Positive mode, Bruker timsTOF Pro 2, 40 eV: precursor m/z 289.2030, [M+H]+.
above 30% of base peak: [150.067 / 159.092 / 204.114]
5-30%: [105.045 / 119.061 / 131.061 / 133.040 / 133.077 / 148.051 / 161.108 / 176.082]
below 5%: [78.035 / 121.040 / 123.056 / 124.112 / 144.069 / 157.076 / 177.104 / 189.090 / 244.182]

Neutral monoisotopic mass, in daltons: 288.1950. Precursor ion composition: C16H25N4O+. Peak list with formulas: 204.114 C11H14N3O+, 176.082 C9H10N3O+, 159.092 C10H11N2+, 150.067 C7H8N3O+, 105.045 C6H5N2+. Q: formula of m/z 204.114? C11H14N3O+. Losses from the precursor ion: C5H11N (piperidine) to 204.114. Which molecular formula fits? C16H24N4O. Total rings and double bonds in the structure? 7. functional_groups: amide, tertiary amine, pyridine, piperidine. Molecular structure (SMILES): C1CCCCN1C1CCN(c2ccnc(C(N)=O)c2)CC1. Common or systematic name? 4-{[1,4'-bipiperidin]-1'-yl}pyridine-2-carboxamide.
